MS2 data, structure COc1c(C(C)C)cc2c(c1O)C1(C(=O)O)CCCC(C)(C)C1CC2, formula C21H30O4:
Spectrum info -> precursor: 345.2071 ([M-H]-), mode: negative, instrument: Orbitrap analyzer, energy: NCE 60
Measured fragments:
286.1925;1.00 [C19H26O2-]
285.1849;0.07 [C19H25O2-]
271.1690;0.11 [C18H23O2-]
215.1066;0.02 [C14H15O2-]
